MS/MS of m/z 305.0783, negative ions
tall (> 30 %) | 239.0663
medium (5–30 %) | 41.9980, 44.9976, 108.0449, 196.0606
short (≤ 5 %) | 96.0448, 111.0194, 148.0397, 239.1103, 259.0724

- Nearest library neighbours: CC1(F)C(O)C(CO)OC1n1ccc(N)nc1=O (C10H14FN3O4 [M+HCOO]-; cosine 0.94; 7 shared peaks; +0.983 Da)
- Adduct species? [M+HCOO]-
- What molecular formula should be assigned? C10H13FN2O5
- State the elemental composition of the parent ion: C11H14FN2O7-
- Annotate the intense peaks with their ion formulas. 259.0724 C10H12FN2O5-, 239.0663 C10H11N2O5-, 196.0606 C9H10NO4-, 41.9980 CNO-
- Give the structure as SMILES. CC1(F)C(O)C(CO)OC1n1ccc(=O)[nH]c1=O
- Instrument: Orbitrap ID-X
- Which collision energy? NCE 15/20/60 merged
